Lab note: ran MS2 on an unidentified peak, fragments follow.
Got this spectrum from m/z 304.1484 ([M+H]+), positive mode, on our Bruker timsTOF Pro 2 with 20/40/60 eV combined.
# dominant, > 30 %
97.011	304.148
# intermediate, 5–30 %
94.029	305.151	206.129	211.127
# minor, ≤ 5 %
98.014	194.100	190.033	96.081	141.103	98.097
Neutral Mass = 303.1405
Precursor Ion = C16H22N3OS+
Formula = C16H21N3OS
Rdbe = 8
Groups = amide; tertiary amine; piperidine; thiophene
Smiles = O=C(NCC1CCN(Cc2cccs2)CC1)c1cc[nH]c1
